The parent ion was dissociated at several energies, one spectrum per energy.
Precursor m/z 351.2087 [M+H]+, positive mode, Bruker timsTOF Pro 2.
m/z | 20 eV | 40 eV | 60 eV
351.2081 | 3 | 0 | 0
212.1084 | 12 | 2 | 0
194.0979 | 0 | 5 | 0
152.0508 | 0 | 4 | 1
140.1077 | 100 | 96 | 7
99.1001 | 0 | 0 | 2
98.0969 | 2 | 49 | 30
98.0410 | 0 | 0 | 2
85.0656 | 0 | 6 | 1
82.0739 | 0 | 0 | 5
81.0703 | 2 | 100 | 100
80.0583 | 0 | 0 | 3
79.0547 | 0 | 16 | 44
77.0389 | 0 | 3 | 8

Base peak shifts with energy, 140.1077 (C8H14NO+) first, then 81.0703 (C6H9+) at the top of the ramp.
Q: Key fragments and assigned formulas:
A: 212.1084 C11H15FNO2+; 140.1077 C8H14NO+; 98.0969 C6H12N+; 81.0703 C6H9+; 79.0547 C6H7+
Q: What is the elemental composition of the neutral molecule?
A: C19H27FN2O3
Q: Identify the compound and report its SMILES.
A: c1cc(F)cc(NC2CCC(NC(C)=O)CC2)c1OCC1CCCO1
